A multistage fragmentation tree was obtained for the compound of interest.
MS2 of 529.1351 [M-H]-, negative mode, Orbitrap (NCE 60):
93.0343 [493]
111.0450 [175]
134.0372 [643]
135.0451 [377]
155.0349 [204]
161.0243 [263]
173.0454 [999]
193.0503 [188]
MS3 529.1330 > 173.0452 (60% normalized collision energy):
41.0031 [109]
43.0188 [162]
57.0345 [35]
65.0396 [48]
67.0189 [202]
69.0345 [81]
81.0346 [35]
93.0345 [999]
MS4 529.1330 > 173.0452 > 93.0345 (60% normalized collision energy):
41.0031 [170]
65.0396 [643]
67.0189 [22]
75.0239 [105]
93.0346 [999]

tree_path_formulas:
C26H25O12- -(C19H16O7)-> C7H9O5- -(CH4O4)-> C6H5O-
1. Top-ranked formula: C26H26O12
2. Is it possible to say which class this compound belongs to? Alcohols and polyols
3. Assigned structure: COc1ccc(C=CC(=O)OC2C(O)CC(O)(C(=O)O)CC2OC(=O)C=Cc2ccc(O)c(O)c2)cc1O
